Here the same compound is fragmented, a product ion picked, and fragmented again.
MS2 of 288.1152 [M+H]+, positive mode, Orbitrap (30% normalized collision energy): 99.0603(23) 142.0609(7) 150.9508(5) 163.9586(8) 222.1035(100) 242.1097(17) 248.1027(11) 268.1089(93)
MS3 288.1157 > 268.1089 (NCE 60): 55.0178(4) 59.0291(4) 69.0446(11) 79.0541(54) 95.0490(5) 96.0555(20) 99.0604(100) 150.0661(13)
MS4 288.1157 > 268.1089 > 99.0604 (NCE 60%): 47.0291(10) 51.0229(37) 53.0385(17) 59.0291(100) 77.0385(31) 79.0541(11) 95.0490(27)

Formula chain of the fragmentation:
C12H16F2N3O3+ -(FH)-> C12H15FN3O3+ -(C6H7N3O3)-> C6H8F+
1. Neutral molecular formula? C12H15F2N3O3
2. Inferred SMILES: O=C(O)Cn1cc(NC(=O)C2CCC(F)(F)CC2)cn1
